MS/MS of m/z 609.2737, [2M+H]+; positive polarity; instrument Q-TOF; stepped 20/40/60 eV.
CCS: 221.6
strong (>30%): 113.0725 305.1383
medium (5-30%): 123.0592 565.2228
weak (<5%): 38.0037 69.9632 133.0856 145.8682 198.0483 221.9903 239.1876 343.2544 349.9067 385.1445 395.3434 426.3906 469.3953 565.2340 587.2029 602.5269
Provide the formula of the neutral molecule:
C15H17FN4O2
For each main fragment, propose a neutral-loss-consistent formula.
123.0592 C8H8F+, 113.0725 C5H9N2O+, 38.0037 C2N+
Please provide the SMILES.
Cc1cc(F)ccc1Cc1noc(CN2CCNC(=O)C2)n1
Compound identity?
4-({3-[(4-fluoro-2-methylphenyl)methyl]-1,2,4-oxadiazol-5-yl}methyl)piperazin-2-one
